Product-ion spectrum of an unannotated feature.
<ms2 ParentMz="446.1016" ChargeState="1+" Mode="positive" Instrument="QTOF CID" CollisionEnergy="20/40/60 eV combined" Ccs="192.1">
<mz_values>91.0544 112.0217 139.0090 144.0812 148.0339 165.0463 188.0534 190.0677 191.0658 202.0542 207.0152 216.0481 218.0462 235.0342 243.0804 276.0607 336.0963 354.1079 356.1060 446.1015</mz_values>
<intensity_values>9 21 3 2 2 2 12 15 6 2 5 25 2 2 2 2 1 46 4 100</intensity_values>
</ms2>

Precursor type [M+H]+; M(neutral) = 446.1016 - 1.0073 = 445.0943 Da.
Mass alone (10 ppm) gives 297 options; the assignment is C21H20FN3O3S2, error +2.9 ppm, RDBE 13.
Reading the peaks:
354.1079 C19H17FN3OS+, loss of C2H4O2S
216.0481 C12H10NOS+, loss of C9H11FN2O2S
190.0677 C11H12NS+, loss of C10H9FN2O3S
188.0534 C8H11FNOS+, loss of C13H10N2O2S
112.0217 C5H6NS+, loss of C16H15FN2O3S
91.0544 C7H7+, loss of C14H14FN3O3S2; benzyl/tropylium
Assigned: 2-benzyl-N-[3-(1,1-dioxo-1lambda6,2-thiazolidin-2-yl)-4-fluorophenyl]-4-methyl-1,3-thiazole-5-carboxamide / C21H20FN3O3S2 / Cc1nc(Cc2ccccc2)sc1C(=O)Nc1ccc(F)c(N2CCCS2(=O)=O)c1
